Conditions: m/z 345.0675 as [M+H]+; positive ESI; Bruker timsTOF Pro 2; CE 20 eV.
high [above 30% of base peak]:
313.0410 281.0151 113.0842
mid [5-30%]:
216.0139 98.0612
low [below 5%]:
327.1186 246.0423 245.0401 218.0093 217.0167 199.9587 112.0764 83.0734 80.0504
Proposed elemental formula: C14H17ClN2O4S. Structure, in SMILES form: COCC1CC(OC)CN1S(=O)(=O)c1ccc(C#N)c(Cl)c1.
